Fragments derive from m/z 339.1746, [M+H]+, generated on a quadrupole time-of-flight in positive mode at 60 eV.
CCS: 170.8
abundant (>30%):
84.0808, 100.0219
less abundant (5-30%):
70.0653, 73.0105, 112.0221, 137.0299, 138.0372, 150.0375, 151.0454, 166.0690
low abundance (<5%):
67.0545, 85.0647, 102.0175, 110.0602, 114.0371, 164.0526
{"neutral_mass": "338.1664", "precursor_ion": "C17H27N2O3S+", "fragments": "166.0690 C9H12NS+, 151.0454 C8H9NS+, 138.0372 C7H8NS+, 137.0299 C7H7NS+, 112.0221 C5H6NS+, 100.0219 C4H6NS+, 84.0808 C5H10N+, 70.0653 C4H8N+", "diagnostic_ions": "84.0808 = tetrahydropyridinium (piperidine type)", "formula": "C17H26N2O3S", "rdbe": "6", "groups": "amide; piperidine; thiazole", "smiles": "Cc1csc(C2CCCCN2C(=O)CCOCC2CCCO2)n1"}
